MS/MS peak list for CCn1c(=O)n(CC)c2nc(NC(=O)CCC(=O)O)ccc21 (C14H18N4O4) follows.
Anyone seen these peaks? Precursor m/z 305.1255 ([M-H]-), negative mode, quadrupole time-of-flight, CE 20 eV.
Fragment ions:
99.009 | 80; 176.070 | 33; 205.109 | 100; 261.135 | 8; 305.127 | 10
